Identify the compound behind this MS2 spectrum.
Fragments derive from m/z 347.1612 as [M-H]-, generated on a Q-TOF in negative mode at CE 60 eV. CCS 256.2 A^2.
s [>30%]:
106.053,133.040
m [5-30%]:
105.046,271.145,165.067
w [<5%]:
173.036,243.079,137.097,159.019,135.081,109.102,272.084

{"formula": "C18H24N2O5", "smiles": "COC(=O)Nc1ccc(NC(=O)CC2(C(=O)O)CCCCCC2)cc1", "name": "1-[({4-[(methoxycarbonyl)amino]phenyl}carbamoyl)methyl]cycloheptane-1-carboxylic acid"}
